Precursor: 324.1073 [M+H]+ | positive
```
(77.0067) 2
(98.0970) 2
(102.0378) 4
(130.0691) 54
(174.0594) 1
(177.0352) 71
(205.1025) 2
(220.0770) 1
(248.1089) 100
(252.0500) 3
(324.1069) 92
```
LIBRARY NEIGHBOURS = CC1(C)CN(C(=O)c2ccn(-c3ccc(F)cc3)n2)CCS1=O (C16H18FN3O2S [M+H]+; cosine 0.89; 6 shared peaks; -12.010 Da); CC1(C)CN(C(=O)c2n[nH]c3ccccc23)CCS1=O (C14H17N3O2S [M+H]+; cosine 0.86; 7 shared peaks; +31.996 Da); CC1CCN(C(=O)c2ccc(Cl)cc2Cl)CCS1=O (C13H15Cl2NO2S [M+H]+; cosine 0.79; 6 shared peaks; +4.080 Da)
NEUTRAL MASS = 323.0991
CANDIDATE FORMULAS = C16H16ClF2N3 (-0.2 ppm), C16H18FNO3S (+2.7 ppm), C11H19ClFN5OS (+5.4 ppm), C13H16F3NO5 (+6.1 ppm), C11H18F5NO2S (+6.8 ppm); 54 CHNOPSFCl formulas within 10 ppm
FORMULA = C16H18FNO3S
PRECURSOR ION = C16H19FNO3S+
RDBE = 8
SMILES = Cc1c(C(=O)N2CCS(=O)C(C)(C)C2)oc2ccc(F)cc12
INSTRUMENT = Bruker timsTOF Pro 2
COLLISION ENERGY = 20 eV
